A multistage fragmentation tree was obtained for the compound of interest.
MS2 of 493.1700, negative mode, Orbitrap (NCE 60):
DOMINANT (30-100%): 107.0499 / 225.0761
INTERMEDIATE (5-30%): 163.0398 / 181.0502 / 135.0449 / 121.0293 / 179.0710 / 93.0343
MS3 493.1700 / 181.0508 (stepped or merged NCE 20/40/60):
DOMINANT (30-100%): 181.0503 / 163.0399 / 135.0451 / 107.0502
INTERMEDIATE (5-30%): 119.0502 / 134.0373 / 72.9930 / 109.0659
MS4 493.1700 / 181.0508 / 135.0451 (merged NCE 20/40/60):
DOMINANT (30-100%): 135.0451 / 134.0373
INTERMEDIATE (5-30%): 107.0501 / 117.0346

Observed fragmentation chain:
C24H29O11-, minus C15H20O7 gives C9H9O4-, minus CH2O2 gives C8H7O2-
Q: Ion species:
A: [M-H]-
Q: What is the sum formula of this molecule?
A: C24H30O11
Q: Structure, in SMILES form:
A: CC(O)C(O)(Cc1ccc(O)cc1)C(=O)OCc1ccc(OC2OC(CO)C(O)C(O)C2O)cc1
Q: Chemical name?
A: challenge-204
